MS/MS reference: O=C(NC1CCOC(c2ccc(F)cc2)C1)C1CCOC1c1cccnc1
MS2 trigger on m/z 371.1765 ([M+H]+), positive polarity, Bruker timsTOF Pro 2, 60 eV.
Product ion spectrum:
	[146.0531,100]
	[135.0610,72]
	[109.0454,45]
	[133.0456,39]
	[115.0546,26]
	[108.0448,23]
	[176.0713,21]
	[118.0655,20]
	[148.0762,19]
	[80.0505,12]
	[93.0577,11]
	[117.0580,11]
Collision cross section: 199.2
